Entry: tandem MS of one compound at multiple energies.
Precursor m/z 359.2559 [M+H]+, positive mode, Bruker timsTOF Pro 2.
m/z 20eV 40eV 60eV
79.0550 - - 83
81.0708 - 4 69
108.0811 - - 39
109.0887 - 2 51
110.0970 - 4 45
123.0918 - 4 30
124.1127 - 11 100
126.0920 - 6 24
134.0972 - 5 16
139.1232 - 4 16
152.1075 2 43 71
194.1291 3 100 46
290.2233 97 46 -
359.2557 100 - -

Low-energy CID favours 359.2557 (C19H31N6O+), whereas high-energy CID favours 124.1127 (C8H14N+).
{"formula": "C19H30N6O", "smiles": "c1ncn(CCN2CCCC(Cc3nc(C4CCCCCC4)no3)C2)n1"}
